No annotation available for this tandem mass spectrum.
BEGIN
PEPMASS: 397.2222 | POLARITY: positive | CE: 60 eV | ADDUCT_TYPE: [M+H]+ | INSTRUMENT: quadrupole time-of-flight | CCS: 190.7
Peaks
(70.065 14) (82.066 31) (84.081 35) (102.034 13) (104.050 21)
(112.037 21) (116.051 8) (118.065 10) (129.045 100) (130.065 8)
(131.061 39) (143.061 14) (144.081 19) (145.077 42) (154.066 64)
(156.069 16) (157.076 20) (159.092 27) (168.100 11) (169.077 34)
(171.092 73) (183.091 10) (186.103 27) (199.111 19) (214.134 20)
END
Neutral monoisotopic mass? 396.2137
Write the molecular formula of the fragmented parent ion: C20H28F3N4O+
Which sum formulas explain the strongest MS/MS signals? 171.092 C8H12FN2O+; 154.066 C11H8N+; 145.077 C9H9N2+; 131.061 C8H7N2+; 129.045 C8H5N2+
Any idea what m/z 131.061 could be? C8H7N2+
Which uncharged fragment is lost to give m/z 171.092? C12H16F2N2
What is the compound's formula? C20H27F3N4O
Calc. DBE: 8
Functional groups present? amide, tertiary amine, aniline nitrogen, nitrile, benzene ring, trifluoromethyl
Structure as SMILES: CC(C)CN(CC(F)(F)F)C(=O)CN1CCCN(c2ccccc2C#N)CC1
